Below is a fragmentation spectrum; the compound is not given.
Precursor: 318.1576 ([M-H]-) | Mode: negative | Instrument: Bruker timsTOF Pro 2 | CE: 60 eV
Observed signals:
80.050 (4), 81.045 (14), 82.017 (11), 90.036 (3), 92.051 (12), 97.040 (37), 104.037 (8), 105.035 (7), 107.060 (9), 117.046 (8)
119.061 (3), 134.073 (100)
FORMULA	C15H21N5O3
SMILES	COCCn1ncc2c1C(NC(=O)c1cn(C)c(=O)[nH]1)CCC2
